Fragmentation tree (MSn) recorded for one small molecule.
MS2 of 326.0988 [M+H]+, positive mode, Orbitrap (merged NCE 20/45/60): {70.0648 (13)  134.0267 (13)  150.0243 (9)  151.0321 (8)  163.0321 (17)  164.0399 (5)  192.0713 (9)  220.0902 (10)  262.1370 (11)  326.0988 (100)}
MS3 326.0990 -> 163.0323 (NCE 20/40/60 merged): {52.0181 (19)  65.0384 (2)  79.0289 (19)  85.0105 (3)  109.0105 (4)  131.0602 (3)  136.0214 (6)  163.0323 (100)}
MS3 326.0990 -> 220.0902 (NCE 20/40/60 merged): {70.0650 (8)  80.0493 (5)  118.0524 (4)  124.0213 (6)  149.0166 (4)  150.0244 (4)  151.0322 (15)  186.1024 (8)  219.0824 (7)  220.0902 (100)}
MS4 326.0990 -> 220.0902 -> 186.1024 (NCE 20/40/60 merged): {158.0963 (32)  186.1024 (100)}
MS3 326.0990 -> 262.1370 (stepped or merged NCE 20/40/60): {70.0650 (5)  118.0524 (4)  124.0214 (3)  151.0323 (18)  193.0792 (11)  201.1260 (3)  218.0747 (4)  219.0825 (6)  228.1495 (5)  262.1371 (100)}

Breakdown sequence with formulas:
C14H20N3O2S2+ -(C6H13NO2S)-> C8H7N2S+
Formula: C14H19N3O2S2
Smiles: S(=O)(=O)(c1cc(-c2ccnn2CCC)cs1)N1CCCC1
Name: 1-PROPYL-5-[5-(PYRROLIDINE-1-SULFONYL)THIOPHEN-3-YL]-1H-PYRAZOLE
